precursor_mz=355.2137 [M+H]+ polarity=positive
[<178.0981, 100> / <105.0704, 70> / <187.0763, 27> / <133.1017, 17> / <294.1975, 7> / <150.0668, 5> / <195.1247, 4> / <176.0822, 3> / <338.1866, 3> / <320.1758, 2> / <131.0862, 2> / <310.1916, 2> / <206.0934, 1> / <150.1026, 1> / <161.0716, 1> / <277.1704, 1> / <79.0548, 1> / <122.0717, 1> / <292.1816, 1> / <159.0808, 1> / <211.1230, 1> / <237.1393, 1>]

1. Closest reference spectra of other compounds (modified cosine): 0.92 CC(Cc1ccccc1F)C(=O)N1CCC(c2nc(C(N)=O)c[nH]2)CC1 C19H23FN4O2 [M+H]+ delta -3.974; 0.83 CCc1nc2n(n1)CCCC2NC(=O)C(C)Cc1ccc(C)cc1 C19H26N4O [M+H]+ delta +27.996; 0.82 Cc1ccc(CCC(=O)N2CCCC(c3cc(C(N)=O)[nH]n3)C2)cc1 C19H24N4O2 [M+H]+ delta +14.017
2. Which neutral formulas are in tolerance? C17H35FO2S2 (+0.5 ppm), C20H26N4O2 (+2.4 ppm), C10H24F2N10O2 (+3.5 ppm), C18H36Cl2O2 (-7.9 ppm); 38 CHNOPSFCl formulas within 10 ppm
3. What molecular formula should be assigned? C20H26N4O2
4. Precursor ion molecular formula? C20H27N4O2+
5. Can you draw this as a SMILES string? Cc1ccccc1CC(C)C(=O)N1CCC(c2nc(C(N)=O)c[nH]2)CC1
6. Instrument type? Bruker timsTOF Pro 2
7. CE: 40 eV
8. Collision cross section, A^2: 182.5
